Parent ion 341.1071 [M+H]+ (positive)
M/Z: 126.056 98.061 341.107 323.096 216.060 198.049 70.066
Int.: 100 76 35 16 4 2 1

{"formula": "C16H18ClFN2O3", "precursor_ion": "C16H19ClFN2O3+", "groups": "amide; lactam; benzene ring; morpholine; aryl fluoride; aryl chloride", "smiles": "O=C1CCCN1CC(=O)N1CCOC(c2ccc(F)cc2Cl)C1", "name": "1-{2-[2-(2-chloro-4-fluorophenyl)morpholin-4-yl]-2-oxoethyl}pyrrolidin-2-one", "instrument": "Bruker timsTOF Pro 2", "collision_energy": "20 eV", "ccs": "175.6"}
